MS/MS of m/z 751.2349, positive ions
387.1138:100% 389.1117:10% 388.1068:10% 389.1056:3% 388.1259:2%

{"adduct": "[2M+Na]+", "neutral_mass": "364.1239", "formula": "C13H24N4O4S2", "precursor_ion": "C26H48N8NaO8S4+", "instrument": "Bruker timsTOF Pro 2", "collision_energy": "40 eV"}
